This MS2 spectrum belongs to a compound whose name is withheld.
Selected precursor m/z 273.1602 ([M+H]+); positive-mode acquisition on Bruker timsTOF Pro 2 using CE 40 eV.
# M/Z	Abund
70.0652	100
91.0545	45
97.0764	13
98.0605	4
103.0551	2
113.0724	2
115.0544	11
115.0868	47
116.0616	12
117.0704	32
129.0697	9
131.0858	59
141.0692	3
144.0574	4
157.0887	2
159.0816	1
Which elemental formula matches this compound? C16H20N2O2. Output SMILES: C1(=O)NCCCC1NC(=O)CC1CC1c1ccccc1.
